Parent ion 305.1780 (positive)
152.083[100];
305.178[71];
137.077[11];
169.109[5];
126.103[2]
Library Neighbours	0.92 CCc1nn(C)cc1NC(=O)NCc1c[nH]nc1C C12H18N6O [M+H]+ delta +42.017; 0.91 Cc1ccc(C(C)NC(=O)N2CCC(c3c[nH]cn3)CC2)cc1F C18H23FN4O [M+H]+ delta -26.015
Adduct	[M+H]+
Candidate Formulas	C15H28O4S (-0.4 ppm), C16H21FN4O (+2.6 ppm), C15H26ClFN2O (-3.4 ppm), C9H18F2N10 (+7.6 ppm), C11H24N6O2S (+8.5 ppm); 17 CHNOPSFCl formulas within 10 ppm
Formula	C16H21FN4O
Precursor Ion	C16H22FN4O+
Fragments	169.109 C7H13N4O+; 152.083 C7H10N3O+; 137.077 C9H10F+
Smiles	CCc1nn(C)cc1NC(=O)NC(C)c1ccc(C)c(F)c1
Instrument	Bruker timsTOF Pro 2
Collision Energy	20 eV
Ccs	173.6
